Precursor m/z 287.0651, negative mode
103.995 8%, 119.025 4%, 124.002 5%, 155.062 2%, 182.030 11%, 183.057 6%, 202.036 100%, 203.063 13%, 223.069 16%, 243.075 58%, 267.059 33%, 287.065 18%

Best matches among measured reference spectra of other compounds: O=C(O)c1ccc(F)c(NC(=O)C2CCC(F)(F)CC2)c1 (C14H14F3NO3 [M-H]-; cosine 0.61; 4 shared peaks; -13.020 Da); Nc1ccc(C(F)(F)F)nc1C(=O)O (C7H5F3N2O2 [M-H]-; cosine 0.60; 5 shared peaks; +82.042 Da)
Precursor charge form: [M-H]-
Neutral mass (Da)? 288.0722
Formulas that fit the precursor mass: C12H11F3N2O3 (+0.7 ppm), C8H21N2O3PS2 (-2.6 ppm), C8H13N6O4P (-4.2 ppm), C10H16F3O4P (-5.0 ppm), C10H8F4N6 (-7.9 ppm); 47 CHNOPSFCl formulas within 10 ppm
Identify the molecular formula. C12H11F3N2O3
Neutral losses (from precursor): FH (hydrogen fluoride) to 267.059, CO2 (carbon dioxide) to 243.075
Structure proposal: C=CCN(CC(F)(F)F)C(=O)c1ccnc(C(=O)O)c1
Which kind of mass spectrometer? Bruker timsTOF Pro 2
Collision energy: 20 eV
CCS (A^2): 164.3
